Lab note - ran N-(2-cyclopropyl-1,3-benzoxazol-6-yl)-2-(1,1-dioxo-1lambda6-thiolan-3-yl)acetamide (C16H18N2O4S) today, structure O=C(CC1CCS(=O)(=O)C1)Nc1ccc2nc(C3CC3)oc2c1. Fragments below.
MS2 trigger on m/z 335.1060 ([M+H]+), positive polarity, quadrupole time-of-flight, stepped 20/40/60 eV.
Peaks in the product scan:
high [> 30 %]: [335.107 [C16H19N2O4S+] 175.087 [C10H11N2O+] 201.066 [C11H9N2O2+] 243.113 [C14H15N2O2+]]
mid [5–30 %]: [174.079 [C10H10N2O+] 241.097 [C14H13N2O2+] 176.083 161.028 [C6H9O3S+] 133.032 [C5H9O2S+] 80.050 [C5H6N+]]
low [≤ 5 %]: [106.029 173.035 [C9H5N2O2+] 173.072 [C10H9N2O+] 159.058 145.076 [C9H9N2+] 147.057 134.048 [C7H6N2O+] 132.044 [C8H6NO+] 174.055]
Ion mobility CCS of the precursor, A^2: 183.5
